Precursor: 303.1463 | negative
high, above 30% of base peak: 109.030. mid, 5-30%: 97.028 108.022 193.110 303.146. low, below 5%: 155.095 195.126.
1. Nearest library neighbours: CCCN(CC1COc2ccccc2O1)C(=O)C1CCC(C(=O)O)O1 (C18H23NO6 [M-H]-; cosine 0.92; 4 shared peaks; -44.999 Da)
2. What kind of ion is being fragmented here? [M-H]-
3. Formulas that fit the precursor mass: C15H20N4O3 (+0.1 ppm), C10H23F3N4OS (-2.9 ppm), C12H21FN4O4 (-3.6 ppm), C10H20F4N4O2 (+4.4 ppm), C14H24O7 (+4.5 ppm); 21 CHNOPSFCl formulas within 10 ppm
4. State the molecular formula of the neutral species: C15H20N4O3
5. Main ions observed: 195.126 C9H15N4O-; 193.110 C9H13N4O-; 155.095 C6H11N4O-; 109.030 C6H5O2-; 108.022 C4H2N3O-
6. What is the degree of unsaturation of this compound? 8
7. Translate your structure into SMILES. CCCN(Cc1nc(=O)[nH][nH]1)CC1COc2ccccc2O1
8. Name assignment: 5-({[(2,3-dihydro-1,4-benzodioxin-2-yl)methyl](propyl)amino}methyl)-2,3-dihydro-1H-1,2,4-triazol-3-one
9. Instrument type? Bruker timsTOF Pro 2
10. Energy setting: 20/40/60 eV combined
11. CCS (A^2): 188.9
